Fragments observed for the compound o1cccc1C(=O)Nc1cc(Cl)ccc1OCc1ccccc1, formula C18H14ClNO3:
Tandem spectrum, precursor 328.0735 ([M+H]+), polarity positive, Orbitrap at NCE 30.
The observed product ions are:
91.054: 100 (C7H7+) | 95.012: 26 (C5H3O2+) | 163.038: 9 | 182.000: 4 (C8H5ClNO2+)
